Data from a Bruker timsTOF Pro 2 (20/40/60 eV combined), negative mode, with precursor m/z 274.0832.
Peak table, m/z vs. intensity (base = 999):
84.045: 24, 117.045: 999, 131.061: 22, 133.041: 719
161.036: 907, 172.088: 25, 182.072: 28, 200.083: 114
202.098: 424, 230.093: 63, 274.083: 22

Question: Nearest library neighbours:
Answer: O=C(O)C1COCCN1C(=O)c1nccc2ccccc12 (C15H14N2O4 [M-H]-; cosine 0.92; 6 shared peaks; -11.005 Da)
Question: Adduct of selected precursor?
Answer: [M-H]-
Question: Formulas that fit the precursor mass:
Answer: C13H13N3O4 (-0.5 ppm), C9H17F3NO3P (+2.4 ppm), C8H16F3N3O2S (-3.8 ppm), C7H18ClN3O6 (+7.5 ppm); 27 CHNOPSFCl formulas within 10 ppm
Question: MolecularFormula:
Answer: C13H13N3O4
Question: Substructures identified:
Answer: carboxylic acid, amide, nitrile, pyridine, morpholine
Question: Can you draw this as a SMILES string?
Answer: Cc1nc(C(=O)N2CCOCC2C(=O)O)ccc1C#N
